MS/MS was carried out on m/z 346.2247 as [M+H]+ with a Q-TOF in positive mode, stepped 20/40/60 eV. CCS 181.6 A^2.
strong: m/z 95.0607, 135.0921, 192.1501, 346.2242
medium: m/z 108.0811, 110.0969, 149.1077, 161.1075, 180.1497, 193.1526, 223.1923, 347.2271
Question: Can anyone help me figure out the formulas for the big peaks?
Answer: 223.1923 C12H23N4+; 192.1501 C11H18N3+; 180.1497 C10H18N3+; 161.1075 C10H13N2+; 149.1077 C9H13N2+; 135.0921 C8H11N2+; 110.0969 C7H12N+; 95.0607 C5H7N2+
Question: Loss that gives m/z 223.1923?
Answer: C6H5NO2
Question: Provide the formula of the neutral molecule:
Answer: C18H27N5O2
Question: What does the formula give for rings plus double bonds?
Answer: 8
Question: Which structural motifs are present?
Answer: tertiary amine; urea; piperidine; furan; pyrazole
Question: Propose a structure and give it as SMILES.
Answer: CN(CC1CCCN(C)C1c1cnn(C)c1)C(=O)NCc1ccoc1
